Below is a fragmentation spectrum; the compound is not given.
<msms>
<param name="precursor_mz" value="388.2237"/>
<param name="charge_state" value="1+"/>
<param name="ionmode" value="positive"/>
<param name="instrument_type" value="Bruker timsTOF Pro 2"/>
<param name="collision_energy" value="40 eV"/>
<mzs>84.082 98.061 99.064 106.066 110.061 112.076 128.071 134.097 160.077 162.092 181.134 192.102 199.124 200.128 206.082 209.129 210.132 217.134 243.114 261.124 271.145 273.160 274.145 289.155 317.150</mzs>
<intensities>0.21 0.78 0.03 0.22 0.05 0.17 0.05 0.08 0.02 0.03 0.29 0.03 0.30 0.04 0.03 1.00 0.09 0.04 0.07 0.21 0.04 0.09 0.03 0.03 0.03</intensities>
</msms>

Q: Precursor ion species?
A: [M+H]+
Q: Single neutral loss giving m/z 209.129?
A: C10H13NO2
Q: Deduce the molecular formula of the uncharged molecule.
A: C21H29N3O4
Q: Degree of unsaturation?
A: 9
Q: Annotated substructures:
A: carboxylic acid, amide, urea, benzene ring, piperidine, pyrrolidine
Q: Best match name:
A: 2-methyl-3-{4-[1-(pyrrolidine-1-carbonyl)piperidine-3-amido]phenyl}propanoic acid
Q: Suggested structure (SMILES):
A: CC(Cc1ccc(NC(=O)C2CCCN(C(=O)N3CCCC3)C2)cc1)C(=O)O
